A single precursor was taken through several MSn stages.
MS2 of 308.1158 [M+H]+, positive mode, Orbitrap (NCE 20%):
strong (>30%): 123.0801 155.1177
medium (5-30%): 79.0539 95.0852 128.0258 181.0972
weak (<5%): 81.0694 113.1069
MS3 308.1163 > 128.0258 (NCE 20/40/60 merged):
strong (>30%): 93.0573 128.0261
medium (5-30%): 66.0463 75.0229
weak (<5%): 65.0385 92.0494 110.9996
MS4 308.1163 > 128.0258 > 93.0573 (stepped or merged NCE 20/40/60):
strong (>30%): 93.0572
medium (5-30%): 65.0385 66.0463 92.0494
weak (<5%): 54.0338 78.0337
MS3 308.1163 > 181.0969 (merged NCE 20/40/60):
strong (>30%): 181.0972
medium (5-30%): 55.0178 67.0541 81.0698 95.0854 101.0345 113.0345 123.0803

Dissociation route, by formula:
C15H19ClN3O2+ -(C9H12N2O2)-> C6H7ClN+ -(Cl)-> C6H7N+
C15H19ClN3O2+ -(C6H6ClN)-> C9H13N2O2+
Neutral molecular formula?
C15H18ClN3O2
Molecular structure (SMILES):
C12CCCCC1C2C(=O)NNC(=O)Nc1ccc(Cl)cc1
